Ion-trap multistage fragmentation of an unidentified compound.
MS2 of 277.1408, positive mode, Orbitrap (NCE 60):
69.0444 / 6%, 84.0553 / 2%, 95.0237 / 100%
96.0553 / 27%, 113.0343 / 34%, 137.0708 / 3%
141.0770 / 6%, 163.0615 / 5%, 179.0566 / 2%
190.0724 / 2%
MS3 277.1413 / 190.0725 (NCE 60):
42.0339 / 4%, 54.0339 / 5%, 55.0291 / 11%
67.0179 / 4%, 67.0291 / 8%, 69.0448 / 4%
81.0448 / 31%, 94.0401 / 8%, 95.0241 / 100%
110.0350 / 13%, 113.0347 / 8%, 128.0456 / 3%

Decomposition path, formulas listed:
C12H17N6O2+, minus C4H9NO gives C8H8N5O+
Question: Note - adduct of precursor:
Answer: [M+H]+
Question: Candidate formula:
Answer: C12H16N6O2
Question: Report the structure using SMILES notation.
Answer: CC(C)n1nccc1C(=O)Nc1cnn(CC(N)=O)c1
